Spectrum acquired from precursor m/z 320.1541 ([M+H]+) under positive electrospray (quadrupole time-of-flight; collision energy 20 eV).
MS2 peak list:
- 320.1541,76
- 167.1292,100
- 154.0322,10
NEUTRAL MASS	319.1467
FORMULA	C15H21N5OS
RDBE	8
GROUPS	amide; piperidine; thiazole
SMILES	CCc1nc(CC(=O)N2CCC(c3nncn3C)CC2)cs1
NAME	2-(2-ethyl-1,3-thiazol-4-yl)-1-[4-(4-methyl-4H-1,2,4-triazol-3-yl)piperidin-1-yl]ethan-1-one
